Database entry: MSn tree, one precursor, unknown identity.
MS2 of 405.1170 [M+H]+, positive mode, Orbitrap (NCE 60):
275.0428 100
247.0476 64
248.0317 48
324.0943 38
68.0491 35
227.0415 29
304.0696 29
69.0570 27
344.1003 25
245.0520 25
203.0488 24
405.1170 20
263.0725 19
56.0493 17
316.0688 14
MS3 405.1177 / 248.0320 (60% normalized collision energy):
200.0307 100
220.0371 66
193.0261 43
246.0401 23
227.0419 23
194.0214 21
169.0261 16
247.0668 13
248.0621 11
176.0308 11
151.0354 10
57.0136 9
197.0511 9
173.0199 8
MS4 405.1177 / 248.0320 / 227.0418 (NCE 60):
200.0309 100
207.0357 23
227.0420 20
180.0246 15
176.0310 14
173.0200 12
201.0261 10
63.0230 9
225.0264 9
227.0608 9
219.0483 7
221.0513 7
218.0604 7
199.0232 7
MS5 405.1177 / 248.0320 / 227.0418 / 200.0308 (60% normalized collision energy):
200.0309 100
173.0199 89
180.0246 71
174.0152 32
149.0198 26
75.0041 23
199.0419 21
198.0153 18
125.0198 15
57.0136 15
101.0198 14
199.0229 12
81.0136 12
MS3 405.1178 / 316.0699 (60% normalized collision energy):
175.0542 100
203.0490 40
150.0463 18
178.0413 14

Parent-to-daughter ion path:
C19H16F3N4O3+, minus C3H7NO2 gives C16H9F3N3O+
1. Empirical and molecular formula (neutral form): C19H15F3N4O3
2. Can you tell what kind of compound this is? Naphthyridines
3. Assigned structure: NC1CCN(c2nc3c(cc2F)c(=O)c(C(=O)O)cn3-c2ccc(F)cc2F)C1
4. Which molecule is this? Tosufloxacin
